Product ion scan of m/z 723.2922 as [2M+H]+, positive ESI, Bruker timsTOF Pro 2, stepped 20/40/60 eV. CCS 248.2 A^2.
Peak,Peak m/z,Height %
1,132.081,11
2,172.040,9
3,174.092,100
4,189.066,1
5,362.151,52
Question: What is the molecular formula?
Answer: C21H19N3O3
Question: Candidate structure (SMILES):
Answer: CC(=O)N1CCC(NC(=O)c2c[nH]c(=O)c3ccccc23)c2ccccc21
